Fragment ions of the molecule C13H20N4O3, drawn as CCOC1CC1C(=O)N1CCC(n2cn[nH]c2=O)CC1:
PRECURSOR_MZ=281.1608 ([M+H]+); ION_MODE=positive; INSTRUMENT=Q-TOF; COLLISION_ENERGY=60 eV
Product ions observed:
80.050:10[C5H6N+] 82.054:3 82.066:21[C5H8N+] 84.081:44[C5H10N+] 85.029:100[C4H5O2+] 87.032:2 96.045:12[C5H6NO+] 105.069:3 120.077:2 120.082:3[C8H10N+] 122.096:3[C8H12N+] 124.049:6[C5H6N3O+] 152.081:2[C7H10N3O+] 169.111:4
